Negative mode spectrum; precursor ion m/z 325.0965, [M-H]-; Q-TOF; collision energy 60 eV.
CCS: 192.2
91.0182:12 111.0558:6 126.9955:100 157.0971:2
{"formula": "C15H19ClN2O4", "fragments": "126.9955 C6H4ClO-, 111.0558 C5H7N2O-, 91.0182 C6H3O-", "groups": "carboxylic acid, amide, tertiary amine, benzene ring, piperazine, aryl chloride", "smiles": "CC(C(=O)O)N1CCN(C(=O)COc2ccc(Cl)cc2)CC1"}
